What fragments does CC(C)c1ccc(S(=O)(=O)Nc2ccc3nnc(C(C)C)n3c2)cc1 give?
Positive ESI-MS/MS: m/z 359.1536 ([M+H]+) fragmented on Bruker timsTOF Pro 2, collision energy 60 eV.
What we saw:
over 30%: 161.0828 148.0750 91.0549 80.0378. 5 to 30%: 176.1058 175.0984 121.0641 108.0562.
